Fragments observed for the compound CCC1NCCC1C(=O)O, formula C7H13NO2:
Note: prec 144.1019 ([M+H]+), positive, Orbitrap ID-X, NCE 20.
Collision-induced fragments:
144.1024 (52)
126.0917 (100)
98.0966 (4)
87.0442 (12)
69.0335 (7)
58.0652 (10)
55.0543 (2)
